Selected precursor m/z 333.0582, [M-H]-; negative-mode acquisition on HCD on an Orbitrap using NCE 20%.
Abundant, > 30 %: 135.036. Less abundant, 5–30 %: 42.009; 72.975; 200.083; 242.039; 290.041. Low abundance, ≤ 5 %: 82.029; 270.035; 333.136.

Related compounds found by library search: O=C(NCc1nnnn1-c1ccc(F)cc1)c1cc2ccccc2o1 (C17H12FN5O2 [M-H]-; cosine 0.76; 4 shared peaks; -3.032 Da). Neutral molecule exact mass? 334.0648. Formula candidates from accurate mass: C13H11FN6O2S (+2.0 ppm), C12H15F5O3S (-2.2 ppm), C12H22Cl2FO3P (-3.9 ppm); 50 CHNOPSFCl formulas within 5 ppm. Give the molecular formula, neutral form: C13H11FN6O2S. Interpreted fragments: 82.029 C4H4NO-, 72.975 C2HOS-. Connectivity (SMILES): Cc1cc(NC(=O)CSc2nnnn2-c2ccccc2F)no1.
